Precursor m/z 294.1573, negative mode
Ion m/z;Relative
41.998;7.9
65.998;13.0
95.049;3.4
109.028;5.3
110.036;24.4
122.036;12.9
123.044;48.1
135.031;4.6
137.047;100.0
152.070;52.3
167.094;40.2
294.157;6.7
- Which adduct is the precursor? [M-H]-
- Monoisotopic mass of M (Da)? 295.1644
- Which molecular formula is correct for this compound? C13H21N5O3
- Write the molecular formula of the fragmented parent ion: C13H20N5O3-
- SMILES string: COc1ncnc(N(C)C)c1NC(=O)NC1(C)CCOC1
- MS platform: Orbitrap ID-X, MSn scans merged into one pseudo-MS2
- Collision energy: stepped or merged NCE 20/30/40/60
